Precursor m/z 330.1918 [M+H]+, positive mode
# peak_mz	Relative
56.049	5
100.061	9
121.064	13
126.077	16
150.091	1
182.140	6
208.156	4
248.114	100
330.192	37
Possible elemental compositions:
C9H27N7O4S (0.0 ppm), C14H27ClF3N3 (-0.1 ppm), C17H23N5O2 (-2.0 ppm), C10H28FN7S2 (+4.1 ppm), C11H29Cl2N7 (-4.9 ppm); 14 CHNOPSFCl formulas within 5 ppm
Empirical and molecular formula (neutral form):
C17H23N5O2
Proposed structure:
CC(Oc1ccccc1)C(=O)NCc1nnnn1C1CCCCC1
Which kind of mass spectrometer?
Orbitrap ID-X
Collision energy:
NCE 15%
